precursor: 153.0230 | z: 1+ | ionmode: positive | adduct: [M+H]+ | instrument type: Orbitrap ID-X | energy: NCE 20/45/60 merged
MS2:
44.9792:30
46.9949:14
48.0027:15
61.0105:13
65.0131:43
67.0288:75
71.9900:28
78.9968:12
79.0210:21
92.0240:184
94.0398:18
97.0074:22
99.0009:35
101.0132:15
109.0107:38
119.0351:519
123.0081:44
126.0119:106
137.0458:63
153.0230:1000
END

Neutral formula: C5H4N4S
Structure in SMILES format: Sc1ncnc2nc[nH]c12
So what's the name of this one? mercaptopurine
